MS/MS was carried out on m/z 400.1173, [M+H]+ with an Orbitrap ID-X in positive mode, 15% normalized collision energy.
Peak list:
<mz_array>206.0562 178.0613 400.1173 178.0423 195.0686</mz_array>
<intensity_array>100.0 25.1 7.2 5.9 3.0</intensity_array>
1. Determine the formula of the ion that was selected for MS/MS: C19H19ClN5O3+
2. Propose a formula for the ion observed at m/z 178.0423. C10H9ClN+
3. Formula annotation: C19H18ClN5O3
4. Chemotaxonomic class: Indoles and derivatives / Indoles
5. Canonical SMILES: Cc1nn(CC(=O)NCCc2c[nH]c3ccc(Cl)cc23)c(=O)c2noc(C)c12
6. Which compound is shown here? N-[2-(5-CHLORO-1H-INDOL-3-YL)ETHYL]-2-{3,4-DIMETHYL-7-OXO-6H,7H-[1,2]OXAZOLO[3,4-D]PYRIDAZIN-6-YL}ACETAMIDE
